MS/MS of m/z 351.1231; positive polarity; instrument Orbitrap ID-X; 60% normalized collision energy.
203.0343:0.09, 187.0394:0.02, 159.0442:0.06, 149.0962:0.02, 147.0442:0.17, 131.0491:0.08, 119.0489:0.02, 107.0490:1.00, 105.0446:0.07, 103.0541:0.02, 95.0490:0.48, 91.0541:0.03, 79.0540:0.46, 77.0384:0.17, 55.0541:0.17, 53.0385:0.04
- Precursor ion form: [M+H]+
- Formulas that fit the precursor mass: C12H20FN4O5P (+0.8 ppm), C13H26Cl2F2N2S (-1.0 ppm), C21H18O5 (+1.1 ppm), C12H24ClFO8 (+4.1 ppm); 48 CHNOPSFCl formulas within 5 ppm
- What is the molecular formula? C21H18O5
- Which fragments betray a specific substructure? 77.0384 = phenyl
- Can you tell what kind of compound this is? Phenylpropanoids and polyketides > Coumarins and derivatives > Furanocoumarins
- What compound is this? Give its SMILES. O=c1ccc2c(OCCCCOc3ccccc3)c3ccoc3cc2o1
- Identity: 5-(4-Phenoxybutoxy)psoralen
